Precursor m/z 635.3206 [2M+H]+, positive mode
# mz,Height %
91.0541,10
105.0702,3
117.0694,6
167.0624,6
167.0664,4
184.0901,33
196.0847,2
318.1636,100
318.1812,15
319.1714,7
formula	C17H23N3OS
smiles	OCCC(NC1CCN(c2nccs2)CC1)c1ccccc1
name	(3R)-3-phenyl-3-{[1-(1,3-thiazol-2-yl)piperidin-4-yl]amino}propan-1-ol
instrument	Bruker timsTOF Pro 2
collision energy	stepped 20/40/60 eV
